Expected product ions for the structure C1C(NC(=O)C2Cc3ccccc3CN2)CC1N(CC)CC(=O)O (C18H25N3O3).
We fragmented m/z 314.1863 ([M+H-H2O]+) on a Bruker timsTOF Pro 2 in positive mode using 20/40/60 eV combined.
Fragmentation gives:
(91.055 0.16) | (98.061 0.12) | (119.087 1.00) | (145.083 0.08) | (146.086 0.19) | (161.108 0.45) | (258.161 0.50) | (314.187 0.60)
CCS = 167.7
